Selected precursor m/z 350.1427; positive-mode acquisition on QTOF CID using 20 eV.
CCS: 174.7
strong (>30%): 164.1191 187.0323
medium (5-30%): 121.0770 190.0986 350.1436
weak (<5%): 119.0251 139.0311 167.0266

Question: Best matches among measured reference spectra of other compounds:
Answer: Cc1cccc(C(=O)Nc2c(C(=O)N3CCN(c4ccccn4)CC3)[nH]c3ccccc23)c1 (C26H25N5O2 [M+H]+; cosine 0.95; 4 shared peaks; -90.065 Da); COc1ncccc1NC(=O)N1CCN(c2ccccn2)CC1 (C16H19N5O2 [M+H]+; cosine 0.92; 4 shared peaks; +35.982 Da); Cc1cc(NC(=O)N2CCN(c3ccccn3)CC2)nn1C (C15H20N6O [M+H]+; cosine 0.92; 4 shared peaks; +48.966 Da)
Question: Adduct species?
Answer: [M+H]+
Question: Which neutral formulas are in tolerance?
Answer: C16H17F2N5O2 (+1.1 ppm), C15H24FNO5S (-1.4 ppm), C11H17F6N5O (+4.9 ppm), C15H21F2NO6 (+5.0 ppm), C15H25Cl2N3O2 (+8.7 ppm); 64 CHNOPSFCl formulas within 10 ppm
Question: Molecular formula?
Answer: C16H17F2N5O2
Question: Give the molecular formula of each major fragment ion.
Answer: 187.0323 C7H5F2N2O2+, 167.0266 C7H4FN2O2+
Question: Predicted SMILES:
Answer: O=C(Nc1ccc(OC(F)F)nc1)N1CCN(c2ccccn2)CC1
Question: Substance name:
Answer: N-[6-(difluoromethoxy)pyridin-3-yl]-4-(pyridin-2-yl)piperazine-1-carboxamide
